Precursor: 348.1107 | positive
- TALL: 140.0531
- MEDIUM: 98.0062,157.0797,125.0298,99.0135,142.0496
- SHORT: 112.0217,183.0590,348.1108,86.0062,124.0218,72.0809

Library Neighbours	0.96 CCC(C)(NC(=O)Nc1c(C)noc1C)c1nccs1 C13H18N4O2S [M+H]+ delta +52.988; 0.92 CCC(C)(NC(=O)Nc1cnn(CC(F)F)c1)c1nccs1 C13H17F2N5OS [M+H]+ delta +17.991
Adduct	[M+H]+
Formula	C13H16F3N5OS
Smiles	CCC(C)(NC(=O)Nc1cnn(CC(F)(F)F)c1)c1nccs1
Instrument	Bruker timsTOF Pro 2
Collision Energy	stepped 20/40/60 eV
Ccs	172.0
